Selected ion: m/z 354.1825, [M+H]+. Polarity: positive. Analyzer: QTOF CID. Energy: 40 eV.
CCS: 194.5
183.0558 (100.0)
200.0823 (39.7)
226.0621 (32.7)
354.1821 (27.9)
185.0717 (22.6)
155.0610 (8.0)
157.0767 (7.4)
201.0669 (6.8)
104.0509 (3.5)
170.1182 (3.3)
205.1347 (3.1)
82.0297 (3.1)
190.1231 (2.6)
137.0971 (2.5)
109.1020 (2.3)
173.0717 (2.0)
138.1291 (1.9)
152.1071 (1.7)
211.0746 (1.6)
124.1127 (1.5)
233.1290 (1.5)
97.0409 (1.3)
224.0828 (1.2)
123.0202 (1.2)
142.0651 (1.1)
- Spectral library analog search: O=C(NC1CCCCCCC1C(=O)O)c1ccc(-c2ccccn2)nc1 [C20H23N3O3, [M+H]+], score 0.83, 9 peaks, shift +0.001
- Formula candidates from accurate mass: C14H29Cl2N5O (+0.9 ppm), C14H25F2N3O5 (-2.8 ppm), C20H23N3O3 (+3.6 ppm), C14H24N7O2P (+6.6 ppm), C15H23F4N3O2 (+7.3 ppm); 45 CHNOPSFCl formulas within 10 ppm
- Which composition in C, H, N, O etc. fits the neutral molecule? C20H23N3O3
- Structure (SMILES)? C1(NC(=O)c2cnc(-c3ccccc3)nc2)CCCCCCC1C(=O)O
- What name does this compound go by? 2-(2-phenylpyrimidine-5-amido)cyclooctane-1-carboxylic acid
